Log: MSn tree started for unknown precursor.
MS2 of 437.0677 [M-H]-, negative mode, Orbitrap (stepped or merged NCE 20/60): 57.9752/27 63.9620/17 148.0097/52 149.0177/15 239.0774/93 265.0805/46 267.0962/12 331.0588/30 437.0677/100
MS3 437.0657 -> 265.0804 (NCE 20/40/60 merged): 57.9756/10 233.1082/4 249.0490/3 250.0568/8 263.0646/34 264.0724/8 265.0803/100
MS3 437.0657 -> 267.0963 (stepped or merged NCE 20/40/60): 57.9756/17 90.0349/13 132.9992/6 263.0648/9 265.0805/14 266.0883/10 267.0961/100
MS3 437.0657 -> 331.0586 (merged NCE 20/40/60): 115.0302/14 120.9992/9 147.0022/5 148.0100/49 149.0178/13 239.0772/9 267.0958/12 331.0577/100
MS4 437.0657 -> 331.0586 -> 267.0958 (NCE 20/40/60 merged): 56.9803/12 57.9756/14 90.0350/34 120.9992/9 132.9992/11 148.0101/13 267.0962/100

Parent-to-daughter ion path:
C19H21N2O4S3- -(C3H6O2S)-> C16H15N2O2S2-
Q: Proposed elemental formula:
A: C19H22N2O4S3
Q: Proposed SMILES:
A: CCCS(=O)(=O)c1nc2ccc(NS(=O)(=O)c3cc(C)c(C)cc3C)cc2s1
Q: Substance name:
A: 2,4,5-TRIMETHYL-N-[2-(PROPANE-1-SULFONYL)-1,3-BENZOTHIAZOL-6-YL]BENZENE-1-SULFONAMIDE
